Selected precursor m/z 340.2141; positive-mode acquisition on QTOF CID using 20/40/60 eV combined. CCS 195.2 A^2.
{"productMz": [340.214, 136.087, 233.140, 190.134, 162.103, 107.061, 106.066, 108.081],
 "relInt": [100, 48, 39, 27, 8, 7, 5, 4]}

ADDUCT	[M+H]+
NEUTRAL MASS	339.2059
FORMULA	C19H25N5O
FRAGMENTS	233.140 C12H17N4O+; 190.134 C11H16N3+; 162.103 C9H12N3+; 136.087 C7H10N3+; 108.081 C7H10N+; 107.061 C6H7N2+; 106.066 C7H8N+
SMILES	CCc1cccc(C(=O)NC2CCN(c3cc(C)nc(C)n3)CC2)n1
